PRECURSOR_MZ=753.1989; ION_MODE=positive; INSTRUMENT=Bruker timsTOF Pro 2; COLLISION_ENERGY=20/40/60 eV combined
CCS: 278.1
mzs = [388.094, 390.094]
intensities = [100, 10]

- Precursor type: [2M+Na]+
- State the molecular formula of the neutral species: C16H19N3O5S
- Assign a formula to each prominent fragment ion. 388.094 C16H19N3NaO5S+
